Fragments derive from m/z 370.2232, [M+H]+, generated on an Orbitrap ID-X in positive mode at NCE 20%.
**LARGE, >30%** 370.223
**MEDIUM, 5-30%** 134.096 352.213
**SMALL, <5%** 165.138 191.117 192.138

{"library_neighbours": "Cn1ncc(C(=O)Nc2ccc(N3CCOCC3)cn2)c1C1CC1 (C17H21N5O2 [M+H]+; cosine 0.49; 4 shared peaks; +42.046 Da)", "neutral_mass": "369.2165", "candidate_formulas": "C20H27N5O2 (-1.5 ppm), C11H29FN9O2P (-1.8 ppm), C19H31NO6 (+2.1 ppm), C12H29ClFN9O (-2.3 ppm), C15H30F3N5S (-4.0 ppm); 18 CHNOPSFCl formulas within 5 ppm", "formula": "C20H27N5O2", "fragments": "352.213 C20H26N5O+, 134.096 C9H12N+", "neutral_losses": "H2O (water) to 352.213", "smiles": "Cn1cc(C(=O)Nc2ccc(N3CCOCC3)cn2)c(C2CCCCC2)n1"}
